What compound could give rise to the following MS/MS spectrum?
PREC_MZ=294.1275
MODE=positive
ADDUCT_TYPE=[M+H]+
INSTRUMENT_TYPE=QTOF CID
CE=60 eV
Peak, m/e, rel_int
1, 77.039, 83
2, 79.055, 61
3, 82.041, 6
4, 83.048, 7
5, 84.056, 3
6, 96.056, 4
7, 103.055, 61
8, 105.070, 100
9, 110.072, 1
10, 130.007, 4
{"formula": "C14H19N3O2S", "smiles": "CC(C)n1nccc1NS(=O)(=O)CCc1ccccc1"}
